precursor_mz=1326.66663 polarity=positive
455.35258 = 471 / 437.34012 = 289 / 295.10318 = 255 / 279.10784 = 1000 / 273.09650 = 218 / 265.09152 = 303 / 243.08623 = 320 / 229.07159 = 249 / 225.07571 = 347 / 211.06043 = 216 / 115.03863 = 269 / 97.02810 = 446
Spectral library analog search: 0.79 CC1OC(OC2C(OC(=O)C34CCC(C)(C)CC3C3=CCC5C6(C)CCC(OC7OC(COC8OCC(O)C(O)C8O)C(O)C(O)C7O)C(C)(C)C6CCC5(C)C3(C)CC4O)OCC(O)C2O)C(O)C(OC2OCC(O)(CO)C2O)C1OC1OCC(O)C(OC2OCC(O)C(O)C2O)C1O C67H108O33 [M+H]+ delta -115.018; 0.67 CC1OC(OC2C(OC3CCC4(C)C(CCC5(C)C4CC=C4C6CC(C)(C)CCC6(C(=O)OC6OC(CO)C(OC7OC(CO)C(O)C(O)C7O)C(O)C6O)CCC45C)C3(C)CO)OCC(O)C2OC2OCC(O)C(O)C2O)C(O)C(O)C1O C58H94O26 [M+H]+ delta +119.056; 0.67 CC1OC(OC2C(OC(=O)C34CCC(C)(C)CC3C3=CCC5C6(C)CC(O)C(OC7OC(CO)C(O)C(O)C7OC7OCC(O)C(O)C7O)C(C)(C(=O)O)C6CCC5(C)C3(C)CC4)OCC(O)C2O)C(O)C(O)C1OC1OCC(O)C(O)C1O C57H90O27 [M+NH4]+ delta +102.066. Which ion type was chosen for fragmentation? [M+NH4]+. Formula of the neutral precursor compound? C62H100O29. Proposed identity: Astersaponin F. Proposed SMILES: CC1OC(OC2C(OC(=O)C34CCC(C)(C)CC3C3=CCC5C6(C)CCC(OC7OC(COC8OCC(O)C(O)C8O)C(O)C(O)C7O)C(C)(C)C6CCC5(C)C3(C)CC4O)OCC(O)C2O)C(O)C(O)C1OC1OCC(O)C(OC2OCC(O)C(O)C2O)C1O. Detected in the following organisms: Aster tataricus. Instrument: Orbitrap ID-X. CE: NCE 20%.
